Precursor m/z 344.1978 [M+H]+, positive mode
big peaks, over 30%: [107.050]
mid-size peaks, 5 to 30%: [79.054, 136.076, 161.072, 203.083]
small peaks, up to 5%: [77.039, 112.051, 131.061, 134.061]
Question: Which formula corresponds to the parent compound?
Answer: C19H25N3O3
Question: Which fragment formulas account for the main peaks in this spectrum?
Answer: 203.083 C11H11N2O2+; 136.076 C8H10NO+; 107.050 C7H7O+
Question: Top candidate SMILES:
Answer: COc1ccccc1C(NC(=O)CCC1CCCC1)c1noc(C)n1
Question: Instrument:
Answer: Bruker timsTOF Pro 2
Question: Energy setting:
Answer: 40 eV
Question: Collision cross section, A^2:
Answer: 185.3
